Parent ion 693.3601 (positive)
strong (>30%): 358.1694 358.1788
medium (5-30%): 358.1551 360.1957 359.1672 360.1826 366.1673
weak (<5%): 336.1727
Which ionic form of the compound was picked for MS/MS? [2M+Na]+
Which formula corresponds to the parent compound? C17H25N3O4
Instrument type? Bruker timsTOF Pro 2
Collision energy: 20 eV
Collision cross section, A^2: 258.9
